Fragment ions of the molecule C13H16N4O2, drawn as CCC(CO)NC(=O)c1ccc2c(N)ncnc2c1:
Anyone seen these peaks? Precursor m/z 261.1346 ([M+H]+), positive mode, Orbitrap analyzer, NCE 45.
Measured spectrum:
# +++ >30%
144.0555 [C8H6N3+] 145.0634 [C8H7N3+] 172.0504 [C9H6N3O+] 189.0770 [C9H9N4O+] 261.1343 [C13H17N4O2+]
# ++ 5-30%
117.0446 160.0869 162.0661 190.0609 215.1291 [C12H15N4+] 243.1239 [C13H15N4O+]
# + <5%
146.0711 [C8H8N3+]
